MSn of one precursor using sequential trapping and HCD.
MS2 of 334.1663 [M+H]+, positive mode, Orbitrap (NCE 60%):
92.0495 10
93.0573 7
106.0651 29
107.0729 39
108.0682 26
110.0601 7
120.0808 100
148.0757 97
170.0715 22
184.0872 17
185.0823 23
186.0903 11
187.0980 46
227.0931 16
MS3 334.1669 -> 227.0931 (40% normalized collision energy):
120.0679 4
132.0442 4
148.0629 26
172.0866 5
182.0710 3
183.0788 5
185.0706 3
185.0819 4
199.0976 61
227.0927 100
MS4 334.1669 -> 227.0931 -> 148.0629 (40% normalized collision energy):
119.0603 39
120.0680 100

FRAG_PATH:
C19H20N5O+ -(C7H9N)-> C12H11N4O+ -(C4H3N2)-> C8H8N2O+
Formula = C19H19N5O
Smiles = Cc1cncc(CCC(=O)Nc2ccc(Nc3ncccn3)cc2)c1
